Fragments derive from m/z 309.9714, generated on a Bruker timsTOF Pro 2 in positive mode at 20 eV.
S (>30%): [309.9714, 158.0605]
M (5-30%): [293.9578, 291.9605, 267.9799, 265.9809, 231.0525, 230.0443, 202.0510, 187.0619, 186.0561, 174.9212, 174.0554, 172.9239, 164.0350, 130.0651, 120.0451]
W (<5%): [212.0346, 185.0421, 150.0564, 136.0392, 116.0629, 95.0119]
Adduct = [M+H]+
Formula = C12H8BrNO4
Groups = carboxylic acid; amide; benzene ring; furan; aryl bromide
Smiles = O=C(O)c1ccc(NC(=O)c2coc(Br)c2)cc1
Name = 4-(5-bromofuran-3-amido)benzoic acid
